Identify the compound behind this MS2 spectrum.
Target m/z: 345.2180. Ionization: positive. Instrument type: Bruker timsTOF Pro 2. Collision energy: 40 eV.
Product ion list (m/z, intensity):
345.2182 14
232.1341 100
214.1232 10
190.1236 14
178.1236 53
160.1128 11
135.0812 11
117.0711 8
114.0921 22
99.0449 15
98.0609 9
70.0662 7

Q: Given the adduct [M+H]+, what is the neutral mass? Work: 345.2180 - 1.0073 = 344.2107 Da.
Only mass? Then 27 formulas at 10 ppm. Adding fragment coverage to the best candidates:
C13H28N8OS +0.1 ppm, 90%
C20H28N2O3 +2.1 ppm, 100%
C10H26F2N8O3 +3.3 ppm, 86%
C13H25FN8O2 +6.6 ppm, 100%
C16H24N8O +9.9 ppm, 94%
Tied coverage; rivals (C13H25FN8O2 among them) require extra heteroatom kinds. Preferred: C20H28N2O3, +2.1 ppm, RDBE 8.
Explaining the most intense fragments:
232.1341 C14H18NO2+, loss of C6H11NO
190.1236 C12H16NO+, loss of C8H13NO2
178.1236 C11H16NO+, loss of C9H13NO2
160.1128 C11H14N+, loss of C9H15NO3
135.0812 C9H11O+, loss of C11H18N2O2
114.0921 C6H12NO+, loss of C14H17NO2
99.0449 C5H7O2+, loss of C15H22N2O
The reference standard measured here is 2-methyl-4-[1-(oxan-4-yl)azetidine-3-carbonyl]-2-phenylmorpholine, C20H28N2O3, CC1(c2ccccc2)CN(C(=O)C2CN(C3CCOCC3)C2)CCO1.
